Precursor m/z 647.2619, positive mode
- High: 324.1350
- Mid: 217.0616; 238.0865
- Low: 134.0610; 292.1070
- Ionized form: [2M+H]+
- Write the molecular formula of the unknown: C18H17N3O3
- Assigned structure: COCc1nnc(-c2cccc(C(=O)N(C)c3ccccc3)c2)o1
- Instrument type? Bruker timsTOF Pro 2
- Collision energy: stepped 20/40/60 eV
- CCS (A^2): 249.4
